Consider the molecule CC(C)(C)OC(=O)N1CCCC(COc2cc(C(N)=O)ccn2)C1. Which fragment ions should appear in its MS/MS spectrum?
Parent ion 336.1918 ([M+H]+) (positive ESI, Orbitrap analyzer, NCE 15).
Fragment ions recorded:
#,m/z,height %
1,98.0960,39
2,236.1392,100
3,280.1293,10
